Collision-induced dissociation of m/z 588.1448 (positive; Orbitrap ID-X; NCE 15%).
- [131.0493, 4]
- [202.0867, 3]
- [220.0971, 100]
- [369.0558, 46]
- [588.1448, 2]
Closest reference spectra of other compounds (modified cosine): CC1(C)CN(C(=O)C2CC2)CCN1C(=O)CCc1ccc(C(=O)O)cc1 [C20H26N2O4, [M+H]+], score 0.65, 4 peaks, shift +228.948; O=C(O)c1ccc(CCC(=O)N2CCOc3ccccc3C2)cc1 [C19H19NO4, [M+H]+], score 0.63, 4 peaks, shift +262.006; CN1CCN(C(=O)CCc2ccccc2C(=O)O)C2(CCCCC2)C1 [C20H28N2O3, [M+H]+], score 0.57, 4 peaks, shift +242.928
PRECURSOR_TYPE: [M+H]+
Give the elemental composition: C32H27Cl2N3O4
Note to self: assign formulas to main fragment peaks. 369.0558 C20H15Cl2N2O+; 220.0971 C12H14NO3+; 131.0493 C9H7O+
Elucidated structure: COc1ccc2cc(-c3cc(-c4cc(Cl)cc(Cl)c4)nn3C(C)c3ccc(C(=O)NCCC(=O)O)cc3)ccc2c1
